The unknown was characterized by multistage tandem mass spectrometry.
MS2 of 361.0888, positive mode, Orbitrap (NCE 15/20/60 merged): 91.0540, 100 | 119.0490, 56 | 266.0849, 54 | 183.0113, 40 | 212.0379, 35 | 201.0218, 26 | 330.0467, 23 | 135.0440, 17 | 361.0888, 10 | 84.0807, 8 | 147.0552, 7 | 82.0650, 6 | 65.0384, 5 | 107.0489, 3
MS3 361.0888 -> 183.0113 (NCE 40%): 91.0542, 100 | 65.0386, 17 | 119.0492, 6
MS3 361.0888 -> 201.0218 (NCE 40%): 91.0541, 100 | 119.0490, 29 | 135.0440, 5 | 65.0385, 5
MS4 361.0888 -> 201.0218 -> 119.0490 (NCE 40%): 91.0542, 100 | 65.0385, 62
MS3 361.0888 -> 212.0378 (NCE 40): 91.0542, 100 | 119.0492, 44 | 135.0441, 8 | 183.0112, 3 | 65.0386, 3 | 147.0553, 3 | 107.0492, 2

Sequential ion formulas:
C14H21N2O5S2+ -(C6H14N2O2S)-> C8H7O3S+
C14H21N2O5S2+ -(C5H11NO2S)-> C9H10NO3S+
1. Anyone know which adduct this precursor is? [M+H]+
2. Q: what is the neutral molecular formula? C14H20N2O5S2
3. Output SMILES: CNS(=O)(=O)C1CCN(S(=O)(=O)c2cccc3c2OCC3)CC1
